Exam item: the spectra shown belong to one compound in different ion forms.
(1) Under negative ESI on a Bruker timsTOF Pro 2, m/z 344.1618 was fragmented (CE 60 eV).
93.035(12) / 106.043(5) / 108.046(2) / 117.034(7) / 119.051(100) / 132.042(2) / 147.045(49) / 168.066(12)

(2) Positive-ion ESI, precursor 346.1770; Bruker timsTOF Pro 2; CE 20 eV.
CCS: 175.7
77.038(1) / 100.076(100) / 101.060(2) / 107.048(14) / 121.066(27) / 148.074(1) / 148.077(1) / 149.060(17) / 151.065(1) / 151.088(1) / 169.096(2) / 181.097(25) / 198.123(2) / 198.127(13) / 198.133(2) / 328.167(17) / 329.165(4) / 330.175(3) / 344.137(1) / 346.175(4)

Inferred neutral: 345.1691 from 344.1618 as [M-H]-; 345.1697 from 346.1770 as [M+H]+
State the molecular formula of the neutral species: C18H23N3O4. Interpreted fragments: from the [M-H]- precursor, 147.045 C9H7O2-; 119.051 C8H7O-; 93.035 C6H5O-. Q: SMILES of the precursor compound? CCc1noc(C2(NC(=O)CCc3ccccc3O)CCOCC2)n1. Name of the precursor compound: N-[4-(3-ethyl-1,2,4-oxadiazol-5-yl)oxan-4-yl]-3-(2-hydroxyphenyl)propanamide.
